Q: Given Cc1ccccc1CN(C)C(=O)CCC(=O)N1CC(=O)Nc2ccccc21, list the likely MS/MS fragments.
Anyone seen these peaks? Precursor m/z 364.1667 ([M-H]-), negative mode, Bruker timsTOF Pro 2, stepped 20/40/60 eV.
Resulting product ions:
strong (>30%): 117.046 [C7H5N2-] 133.041 [C7H5N2O-] 147.057 [C8H7N2O-] 364.167 [C21H22N3O3-]
medium (5-30%): 129.046 [C8H5N2-] 145.041 [C8H5N2O-]
weak (<5%): 132.033 [C7H4N2O-] 229.061 [C12H9N2O3-]
Ion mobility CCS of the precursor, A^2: 184.8
